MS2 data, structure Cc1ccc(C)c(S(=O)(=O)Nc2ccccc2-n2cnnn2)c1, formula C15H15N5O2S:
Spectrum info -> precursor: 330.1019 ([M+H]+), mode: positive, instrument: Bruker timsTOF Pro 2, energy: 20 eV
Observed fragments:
+++ (30-100%) | 133.0642 105.0703
++ (5-30%) | 169.0325 132.0562
+ (0-5%) | 238.1346 330.1007 302.0953
CCS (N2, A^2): 172.0
